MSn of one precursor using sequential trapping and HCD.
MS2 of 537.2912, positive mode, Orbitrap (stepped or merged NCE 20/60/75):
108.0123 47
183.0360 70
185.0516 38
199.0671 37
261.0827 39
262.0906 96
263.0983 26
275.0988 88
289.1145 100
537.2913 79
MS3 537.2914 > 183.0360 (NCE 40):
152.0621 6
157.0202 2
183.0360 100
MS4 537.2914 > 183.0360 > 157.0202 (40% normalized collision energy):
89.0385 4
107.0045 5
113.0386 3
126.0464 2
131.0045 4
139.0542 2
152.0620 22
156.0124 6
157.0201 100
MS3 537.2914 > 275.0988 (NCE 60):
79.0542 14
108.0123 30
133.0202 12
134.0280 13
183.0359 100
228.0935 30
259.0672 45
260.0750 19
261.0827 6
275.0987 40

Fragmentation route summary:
C36H42O2P+ -(C24H34O2)-> C12H8P+ -(C2H2)-> C10H6P+
C36H42O2P+ -(C17H26O2)-> C19H16P+
1. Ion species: [M]+
2. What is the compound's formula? C36H42O2P+
3. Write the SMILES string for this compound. CC1=C(C)C(=O)C(CCCCCCCCCC[P+](c2ccccc2)(c2ccccc2)c2ccccc2)=CC1=O
4. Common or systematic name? SKQ-1 ion
